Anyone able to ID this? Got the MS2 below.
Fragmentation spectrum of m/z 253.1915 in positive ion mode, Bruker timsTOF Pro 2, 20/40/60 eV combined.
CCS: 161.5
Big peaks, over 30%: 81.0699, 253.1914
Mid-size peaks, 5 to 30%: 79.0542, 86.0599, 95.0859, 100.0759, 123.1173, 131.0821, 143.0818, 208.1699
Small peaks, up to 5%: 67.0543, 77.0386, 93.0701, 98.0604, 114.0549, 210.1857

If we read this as [M+H]+, the neutral should be 253.1915 - 1.0073 = 252.1842 Da.
Accurate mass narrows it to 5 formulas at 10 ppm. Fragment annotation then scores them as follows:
C7H24N8S -1.0 ppm, 0%
C14H24N2O2 +1.8 ppm, 100%
C9H25ClN6 +5.2 ppm, 0%
C7H21FN8O +7.9 ppm, 15%
Annotation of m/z 123.1173 as C9H15+ requires C14H24N2O2; C7H21FN8O cannot supply it.
Selected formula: C14H24N2O2 (error +1.8 ppm, RDBE 4).
Fragment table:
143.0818 C6H11N2O2+, loss of C8H14
131.0821 C5H11N2O2+, loss of C9H14
123.1173 C9H15+, loss of C5H10N2O2
100.0759 C5H10NO+, loss of C9H15NO; methylene-morpholinium
86.0599 C4H8NO+, loss of C10H17NO
81.0699 C6H9+, loss of C8H16N2O2
79.0542 C6H7+, loss of C8H18N2O2
Give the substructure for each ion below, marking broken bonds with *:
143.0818 *CN1CCOC(C(N)=O)C1
131.0821 *N1CCOC(C(N)=O)C1
123.1173 *CC1C(C)=CCCC1C
100.0759 *CN1CCOC(*)C1
With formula C14H24N2O2, the structure that explains the spectrum is C1(C)=CCCC(C)C1CN1CCOC(C(N)=O)C1.
